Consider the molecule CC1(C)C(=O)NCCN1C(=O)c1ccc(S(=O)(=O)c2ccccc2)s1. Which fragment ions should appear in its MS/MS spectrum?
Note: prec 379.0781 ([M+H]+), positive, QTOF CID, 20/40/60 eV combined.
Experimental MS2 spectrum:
faint [≤ 5 %]	293.0420 [C13H13N2O2S2+], 123.0143 [C6H5NS+], 77.0394 [C6H5+]
moderate [5–30 %]	379.0796 [C17H19N2O4S2+], 97.0115 [C5H5S+]
intense [> 30 %]	351.0837 [C16H19N2O3S2+], 294.0266 [C13H12NO3S2+], 250.9842 [C11H7O3S2+], 125.0065 [C6H5OS+]
Ion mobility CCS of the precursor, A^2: 190.9
